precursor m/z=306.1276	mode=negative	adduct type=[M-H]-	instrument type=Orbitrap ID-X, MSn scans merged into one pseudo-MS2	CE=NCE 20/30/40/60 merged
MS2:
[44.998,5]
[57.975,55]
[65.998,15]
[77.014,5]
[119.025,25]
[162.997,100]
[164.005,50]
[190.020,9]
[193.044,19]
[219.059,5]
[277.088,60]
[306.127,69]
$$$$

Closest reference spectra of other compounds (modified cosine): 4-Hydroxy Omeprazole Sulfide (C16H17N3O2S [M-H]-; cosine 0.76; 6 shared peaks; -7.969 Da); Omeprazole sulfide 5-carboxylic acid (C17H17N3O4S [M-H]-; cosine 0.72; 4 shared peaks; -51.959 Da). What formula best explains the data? C15H21N3O2S. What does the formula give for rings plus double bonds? 7. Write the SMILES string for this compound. CCOc1ccc2nc(SCCN3CCOCC3)[nH]c2c1. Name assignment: Fabomotizole.
